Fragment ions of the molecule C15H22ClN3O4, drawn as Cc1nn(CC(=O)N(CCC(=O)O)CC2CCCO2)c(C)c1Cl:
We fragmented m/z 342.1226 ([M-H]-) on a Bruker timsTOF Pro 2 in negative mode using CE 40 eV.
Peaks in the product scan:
102.0100; 3% / 102.0130; 2% / 129.0243; 10% C5H6ClN2- / 143.0382; 100% C6H8ClN2- / 172.0985; 76% C8H14NO3- / 270.1019; 23% C12H17ClN3O2-
Collision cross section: 182.9
